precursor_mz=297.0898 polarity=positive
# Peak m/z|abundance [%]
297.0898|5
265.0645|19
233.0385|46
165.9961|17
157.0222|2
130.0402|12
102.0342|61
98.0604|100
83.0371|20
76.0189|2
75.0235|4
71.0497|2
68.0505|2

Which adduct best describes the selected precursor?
[M+H]+
Molecule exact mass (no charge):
296.0831
Formulas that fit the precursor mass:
C13H16N2O4S (-1.9 ppm), C19H11F3 (+4.2 ppm), C16H18ClFS (+7.9 ppm), C10H15ClF2N4O2 (-8.9 ppm); 48 CHNOPSFCl formulas within 10 ppm
Elemental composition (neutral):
C13H16N2O4S
Anyone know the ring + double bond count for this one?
7
Predicted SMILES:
COC1CN(S(=O)(=O)c2ccc(C#N)cc2)CC1OC
Chemical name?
4-[(3,4-dimethoxypyrrolidin-1-yl)sulfonyl]benzonitrile
Instrument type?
Bruker timsTOF Pro 2
Collision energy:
20/40/60 eV combined
Collision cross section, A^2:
164.3
